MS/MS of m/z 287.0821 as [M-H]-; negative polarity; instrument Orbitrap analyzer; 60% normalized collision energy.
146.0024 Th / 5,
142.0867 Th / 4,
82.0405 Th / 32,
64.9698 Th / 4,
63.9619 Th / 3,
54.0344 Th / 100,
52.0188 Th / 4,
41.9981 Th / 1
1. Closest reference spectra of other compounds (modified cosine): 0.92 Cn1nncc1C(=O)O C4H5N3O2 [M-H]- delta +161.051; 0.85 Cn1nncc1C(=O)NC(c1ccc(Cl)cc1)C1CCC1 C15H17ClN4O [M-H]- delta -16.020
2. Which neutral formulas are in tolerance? C8H10F2N8O2 (-0.4 ppm), C10H16N4O4S (+0.5 ppm), C7H17FN4O5S (-3.4 ppm), C11H12N8S (-4.1 ppm); 23 CHNOPSFCl formulas within 5 ppm
3. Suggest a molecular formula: C10H16N4O4S
4. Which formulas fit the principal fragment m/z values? 146.0024 C3H4N3O2S-, 142.0867 C7H12NO2-, 82.0405 C3H4N3-, 64.9698 HO2S-, 63.9619 O2S-, 54.0344 C3H4N-, 52.0188 C3H2N-
5. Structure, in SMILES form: Cn1nncc1S(=O)(=O)N1CCC(C)(C)C1C(=O)O
